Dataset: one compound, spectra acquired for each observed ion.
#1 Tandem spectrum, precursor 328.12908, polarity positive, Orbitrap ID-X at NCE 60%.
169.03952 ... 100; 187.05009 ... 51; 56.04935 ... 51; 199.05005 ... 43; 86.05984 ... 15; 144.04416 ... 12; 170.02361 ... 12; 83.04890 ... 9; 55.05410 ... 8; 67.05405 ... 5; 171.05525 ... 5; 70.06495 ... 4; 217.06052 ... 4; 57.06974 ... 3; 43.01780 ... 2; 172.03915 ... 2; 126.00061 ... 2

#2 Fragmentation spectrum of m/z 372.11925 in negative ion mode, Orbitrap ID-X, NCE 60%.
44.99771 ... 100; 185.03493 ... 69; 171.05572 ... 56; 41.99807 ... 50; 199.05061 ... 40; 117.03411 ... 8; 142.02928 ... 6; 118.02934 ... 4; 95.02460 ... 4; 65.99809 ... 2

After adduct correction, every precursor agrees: 327.1218 from 328.12908 as [M+H]+; 327.1210 from 372.11925 as [M+HCOO]-.
Formula: C17H17N3O4
Fragments: from the [M+HCOO]- precursor, 199.05061 C11H7N2O2-, 185.03493 C10H5N2O2-, 171.05572 C10H7N2O-, 41.99807 CNO-
Smiles: O=C(Cn1cnc2c(oc3ccccc32)c1=O)NC1CCOCC1
